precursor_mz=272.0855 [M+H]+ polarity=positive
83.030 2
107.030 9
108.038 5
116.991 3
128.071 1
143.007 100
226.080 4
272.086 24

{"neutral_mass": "271.0775", "candidate_formulas": "C10H16ClF2NO3 (-1.7 ppm), C13H15ClFNO2 (+2.5 ppm), C12H15FNO3P (+3.2 ppm), C14H10FN3O2 (+9.3 ppm); 29 CHNOPSFCl formulas within 10 ppm", "formula": "C13H15ClFNO2", "name": "1-[(4-chloro-2-fluorophenyl)methyl]piperidine-2-carboxylic acid", "smiles": "O=C(O)C1CCCCN1Cc1ccc(Cl)cc1F", "instrument": "Bruker timsTOF Pro 2", "collision_energy": "stepped 20/40/60 eV", "ccs": "157.9"}
